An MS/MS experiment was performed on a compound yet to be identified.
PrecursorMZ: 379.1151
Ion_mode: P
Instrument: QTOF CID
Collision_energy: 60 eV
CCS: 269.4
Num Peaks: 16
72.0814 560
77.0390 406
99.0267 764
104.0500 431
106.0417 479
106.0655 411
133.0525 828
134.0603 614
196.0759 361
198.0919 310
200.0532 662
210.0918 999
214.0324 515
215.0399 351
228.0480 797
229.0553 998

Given [M+H]+, one obtains M = 379.1151 - 1.0073 = 378.1078 Da.
Neutral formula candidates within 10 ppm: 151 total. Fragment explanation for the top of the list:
C8H18ClF3N10S +0.3 ppm, 95%
C18H20ClFN4S -0.8 ppm, 100%
C16H16F2N6OS +1.0 ppm, 100%
C18H22N2O3S2 +1.7 ppm, 100%
Fragment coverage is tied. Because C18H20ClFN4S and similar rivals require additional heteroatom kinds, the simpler C18H22N2O3S2 is chosen (+1.7 ppm; RDBE 9).
Observed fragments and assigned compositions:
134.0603 C8H8NO+, loss of C10H15NO2S2
133.0525 C8H7NO+, loss of C10H16NO2S2
106.0655 C7H8N+, loss of C11H15NO3S2
104.0500 C7H6N+, loss of C11H17NO3S2
99.0267 C5H7S+, loss of C13H16N2O3S
77.0390 C6H5+, loss of C12H18N2O3S2; phenyl
72.0814 C4H10N+, loss of C14H13NO3S2
Explained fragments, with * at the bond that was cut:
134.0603 *Nc1cccc(C)c1C(*)=O
133.0525 *Nc1cccc(C)c1C(*)=O
106.0655 *Nc1cccc(C)c1*
104.0500 *Nc1cccc(C)c1*
The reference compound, CCc1ccc(S(=O)(=O)Nc2cccc(C)c2C(=O)N2CCCC2)s1, has the formula C18H22N2O3S2.
